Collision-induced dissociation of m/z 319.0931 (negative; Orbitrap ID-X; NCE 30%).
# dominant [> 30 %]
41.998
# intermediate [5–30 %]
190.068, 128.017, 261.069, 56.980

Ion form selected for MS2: [M-H]-. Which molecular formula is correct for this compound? C13H18F2N2O3S. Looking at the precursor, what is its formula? C13H17F2N2O3S-. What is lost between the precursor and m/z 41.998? C12H17F2NO2S. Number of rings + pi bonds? 5. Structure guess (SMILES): C(=O)(NCC1(O)CCC(F)(F)CC1)c1cnc(COC)s1.
